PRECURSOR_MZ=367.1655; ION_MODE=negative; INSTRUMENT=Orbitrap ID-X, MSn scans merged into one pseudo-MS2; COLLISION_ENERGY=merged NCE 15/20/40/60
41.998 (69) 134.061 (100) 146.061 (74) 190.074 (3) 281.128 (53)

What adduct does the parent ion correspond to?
[M-H]-
Candidate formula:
C21H24N2O4
What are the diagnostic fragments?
41.998 = cyanate
Proposed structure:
COC(=O)CCNC(=O)C(Cc1ccccc1)NC(=O)c1ccc(C)cc1
